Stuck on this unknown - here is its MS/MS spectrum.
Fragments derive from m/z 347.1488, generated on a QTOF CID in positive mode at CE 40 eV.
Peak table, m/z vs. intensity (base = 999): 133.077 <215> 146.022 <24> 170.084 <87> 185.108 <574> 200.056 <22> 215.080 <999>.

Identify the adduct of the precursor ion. [M+H]+
Elemental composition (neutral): C18H17F3N4
Structure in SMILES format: Cc1ccc2[nH]c(C3CCCN3c3ccc(C(F)(F)F)cn3)nc2c1
